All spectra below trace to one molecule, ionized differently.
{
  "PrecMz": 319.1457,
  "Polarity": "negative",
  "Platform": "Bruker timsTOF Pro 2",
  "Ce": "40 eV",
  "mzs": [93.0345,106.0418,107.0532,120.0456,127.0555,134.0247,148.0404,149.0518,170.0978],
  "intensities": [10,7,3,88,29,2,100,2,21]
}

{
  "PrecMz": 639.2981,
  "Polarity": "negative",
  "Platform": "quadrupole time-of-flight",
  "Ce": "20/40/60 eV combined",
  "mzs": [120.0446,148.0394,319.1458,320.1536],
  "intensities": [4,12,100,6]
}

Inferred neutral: 320.1530 from 319.1457 as [M-H]-, 320.1527 from 639.2981 as [2M-H]-
FORMULA	C20H20N2O2
FRAGMENTS	from the [2M-H]- precursor, 319.1458 C20H19N2O2-, 148.0394 C8H6NO2-, 120.0446 C7H6NO-
SMILES	c1ccc(CNC(=O)N(C)Cc2ccc3ccccc3c2)cc1O
NAME	1-[(3-hydroxyphenyl)methyl]-3-methyl-3-[(naphthalen-2-yl)methyl]urea
